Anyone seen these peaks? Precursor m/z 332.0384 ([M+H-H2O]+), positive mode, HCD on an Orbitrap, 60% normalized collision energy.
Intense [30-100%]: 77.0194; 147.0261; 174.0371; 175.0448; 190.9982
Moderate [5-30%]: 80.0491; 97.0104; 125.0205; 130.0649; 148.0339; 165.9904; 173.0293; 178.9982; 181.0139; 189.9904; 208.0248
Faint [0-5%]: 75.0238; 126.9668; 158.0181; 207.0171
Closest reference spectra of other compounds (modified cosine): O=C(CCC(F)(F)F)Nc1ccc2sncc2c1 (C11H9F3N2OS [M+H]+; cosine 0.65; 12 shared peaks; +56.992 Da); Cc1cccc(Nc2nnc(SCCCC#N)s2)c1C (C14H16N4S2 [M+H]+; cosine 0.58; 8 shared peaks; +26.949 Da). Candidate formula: C14H14F3NO2S2. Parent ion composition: C14H13F3NOS2+. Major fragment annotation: 190.9982 C10H7S2+, 189.9904 C10H6S2+, 77.0194 C3H3F2+. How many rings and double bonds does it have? 7. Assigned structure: O=C(CCC(F)(F)F)NCC(O)c1ccc(-c2ccsc2)s1.
